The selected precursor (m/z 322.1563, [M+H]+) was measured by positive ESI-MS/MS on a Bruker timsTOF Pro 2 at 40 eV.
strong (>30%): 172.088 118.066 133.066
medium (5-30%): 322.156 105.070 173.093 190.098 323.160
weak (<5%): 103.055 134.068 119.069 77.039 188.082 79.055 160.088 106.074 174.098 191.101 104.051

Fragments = 172.088 C10H10N3+; 133.066 C9H9O+; 105.070 C8H9+
Formula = C19H19N3O2
Groups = ester, benzene ring
Smiles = Cc1cccc(C(=O)OCc2nnc(-c3ccccc3)n2C)c1C
